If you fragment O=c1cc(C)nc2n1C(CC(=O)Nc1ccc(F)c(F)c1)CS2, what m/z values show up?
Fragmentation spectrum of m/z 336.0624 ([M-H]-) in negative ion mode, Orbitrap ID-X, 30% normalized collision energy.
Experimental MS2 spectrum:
**HIGH, above 30% of base peak** 236.063; 141.012
**MID, 5-30%** 153.026; 57.975; 181.043
